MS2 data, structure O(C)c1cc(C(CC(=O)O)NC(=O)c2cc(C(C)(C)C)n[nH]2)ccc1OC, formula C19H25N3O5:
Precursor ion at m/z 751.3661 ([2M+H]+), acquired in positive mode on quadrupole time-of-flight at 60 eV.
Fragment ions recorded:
77.038 | 0.04 <C6H5+>; 139.076 | 0.03 <C8H11O2+>; 151.088 | 0.62 <C8H11N2O+>; 163.078 | 0.02; 165.091 | 0.02 <C10H13O2+>; 167.072 | 1.00 <C9H11O3+>; 168.113 | 0.74 <C8H14N3O+>; 209.081 | 0.80 <C11H13O4+>; 220.111 | 0.08; 316.165 | 0.05 <C17H22N3O3+>
